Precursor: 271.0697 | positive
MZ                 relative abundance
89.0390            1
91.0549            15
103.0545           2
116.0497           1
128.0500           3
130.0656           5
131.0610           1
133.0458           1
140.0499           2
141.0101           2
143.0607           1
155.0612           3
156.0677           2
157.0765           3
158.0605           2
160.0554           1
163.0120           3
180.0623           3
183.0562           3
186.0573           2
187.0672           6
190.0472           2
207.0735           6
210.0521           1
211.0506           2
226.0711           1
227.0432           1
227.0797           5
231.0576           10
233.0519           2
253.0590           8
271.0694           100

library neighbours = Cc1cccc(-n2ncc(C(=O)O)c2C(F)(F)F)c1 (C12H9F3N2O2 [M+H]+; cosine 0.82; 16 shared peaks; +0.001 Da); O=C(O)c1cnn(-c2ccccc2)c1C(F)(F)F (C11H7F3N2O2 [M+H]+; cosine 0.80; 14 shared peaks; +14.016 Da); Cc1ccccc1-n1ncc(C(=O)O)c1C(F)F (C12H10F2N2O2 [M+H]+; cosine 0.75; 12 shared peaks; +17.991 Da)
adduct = [M+H]+
candidate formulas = C7H15FN4O2S2 (+1.4 ppm), C12H9F3N2O2 (+3.0 ppm), C8H16Cl2N4O2 (-9.7 ppm); 32 CHNOPSFCl formulas within 10 ppm
formula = C12H9F3N2O2
rdbe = 8
smiles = Cc1ccc(-n2ncc(C(=O)O)c2C(F)(F)F)cc1
instrument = Bruker timsTOF Pro 2
collision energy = stepped 20/40/60 eV
ccs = 152.3
